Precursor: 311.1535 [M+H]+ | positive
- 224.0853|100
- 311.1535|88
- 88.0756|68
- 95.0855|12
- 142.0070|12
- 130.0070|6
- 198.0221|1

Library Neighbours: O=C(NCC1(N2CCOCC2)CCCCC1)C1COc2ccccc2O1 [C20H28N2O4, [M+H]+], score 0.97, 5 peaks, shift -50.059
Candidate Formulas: C14H22N4O2S (-0.4 ppm), C12H16F2N8 (-1.2 ppm), C16H23ClN2O2 (+4.6 ppm); 14 CHNOPSFCl formulas within 5 ppm
Formula: C14H22N4O2S
Fragments: 224.0853 C10H14N3OS+; 142.0070 C4H4N3OS+; 130.0070 C3H4N3OS+; 95.0855 C7H11+; 88.0756 C4H10NO+
Rdbe: 6
Groups: amide; tertiary amine; morpholine
Smiles: O=C(NCC1(N2CCOCC2)CCCCC1)c1cnsn1
Instrument: Orbitrap ID-X
Collision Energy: NCE 20
